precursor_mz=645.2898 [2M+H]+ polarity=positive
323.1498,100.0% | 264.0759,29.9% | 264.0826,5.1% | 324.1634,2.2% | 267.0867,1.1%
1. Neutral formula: C18H18N4O2
2. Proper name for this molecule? N1-(1H-indazol-7-yl)-N3-propylbenzene-1,3-dicarboxamide
3. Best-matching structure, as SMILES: CCCNC(=O)c1cccc(C(=O)Nc2cccc3cn[nH]c23)c1
4. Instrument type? Bruker timsTOF Pro 2
5. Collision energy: 40 eV
6. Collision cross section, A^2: 272.6
